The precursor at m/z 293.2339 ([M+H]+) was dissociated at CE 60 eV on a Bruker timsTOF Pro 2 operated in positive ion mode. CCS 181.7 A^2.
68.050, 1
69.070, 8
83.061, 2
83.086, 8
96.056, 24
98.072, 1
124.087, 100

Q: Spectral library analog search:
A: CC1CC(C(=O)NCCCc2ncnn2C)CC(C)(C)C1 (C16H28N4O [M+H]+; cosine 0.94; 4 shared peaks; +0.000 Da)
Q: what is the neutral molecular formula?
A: C16H28N4O
Q: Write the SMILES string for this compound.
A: Cc1nc(CCCNC(=O)C2CCC(C(C)C)CC2)n[nH]1
Q: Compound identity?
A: (1r,4r)-N-[3-(5-methyl-1H-1,2,4-triazol-3-yl)propyl]-4-(propan-2-yl)cyclohexane-1-carboxamide
